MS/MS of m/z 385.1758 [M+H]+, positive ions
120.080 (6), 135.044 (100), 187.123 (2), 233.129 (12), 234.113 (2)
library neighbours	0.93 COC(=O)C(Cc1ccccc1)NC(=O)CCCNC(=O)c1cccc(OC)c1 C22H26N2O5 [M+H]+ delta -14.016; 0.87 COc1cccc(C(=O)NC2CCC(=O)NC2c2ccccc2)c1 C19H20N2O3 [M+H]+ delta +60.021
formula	C21H24N2O5
fragments	233.129 C13H17N2O2+; 135.044 C8H7O2+; 120.080 C8H10N+
groups	carboxylic acid, amide, methoxy, benzene ring
smiles	COc1ccc(C(=O)NCCCC(=O)NC(Cc2ccccc2)C(=O)O)cc1
instrument	Orbitrap ID-X
collision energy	30% (normalized)
